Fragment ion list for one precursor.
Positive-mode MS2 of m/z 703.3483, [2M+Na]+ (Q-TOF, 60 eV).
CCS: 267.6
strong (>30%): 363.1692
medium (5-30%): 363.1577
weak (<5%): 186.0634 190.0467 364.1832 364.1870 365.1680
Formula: C20H24N2O3
Smiles: CNC(=O)c1cccc(OCC(=O)N(c2ccccc2C)C(C)C)c1
